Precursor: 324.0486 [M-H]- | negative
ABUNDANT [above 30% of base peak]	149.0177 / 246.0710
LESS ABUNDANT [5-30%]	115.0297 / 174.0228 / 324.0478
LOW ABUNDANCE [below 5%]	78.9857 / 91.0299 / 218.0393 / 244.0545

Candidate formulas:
C13H15N3O3S2 (+1.2 ppm), C12H10F2N5O2P (+5.7 ppm), C9H12F5NO6 (-8.0 ppm); 82 CHNOPSFCl formulas within 10 ppm
Determine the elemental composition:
C13H15N3O3S2
Title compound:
N-(1,3-benzothiazol-6-yl)-1-methanesulfonylpyrrolidine-2-carboxamide
Deduced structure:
CS(=O)(=O)N1CCCC1C(=O)Nc1ccc2ncsc2c1
Instrument:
Bruker timsTOF Pro 2
Which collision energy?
20/40/60 eV combined
CCS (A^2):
184.6
